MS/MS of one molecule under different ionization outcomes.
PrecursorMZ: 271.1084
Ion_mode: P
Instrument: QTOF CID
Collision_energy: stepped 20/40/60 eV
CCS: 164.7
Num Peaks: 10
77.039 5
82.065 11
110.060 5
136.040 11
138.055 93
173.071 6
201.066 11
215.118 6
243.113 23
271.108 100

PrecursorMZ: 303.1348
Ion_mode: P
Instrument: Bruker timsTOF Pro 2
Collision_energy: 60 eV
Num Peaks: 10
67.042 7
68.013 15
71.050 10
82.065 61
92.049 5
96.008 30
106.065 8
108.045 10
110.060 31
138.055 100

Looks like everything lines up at 302.1273 from 271.1084 as [M+H-CH3OH]+, 302.1275 from 303.1348 as [M+H]+ neutral.
{"formula": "C16H18N2O4", "fragments": "from the [M+H]+ precursor, 138.055 C7H8NO2+, 110.060 C6H8NO+, 96.008 C4H2NO2+, 82.065 C5H8N+, 68.013 C3H2NO+", "smiles": "O=C(Nc1ccc(C)c(C(=O)OC)c1)c1ncoc1C(C)C"}
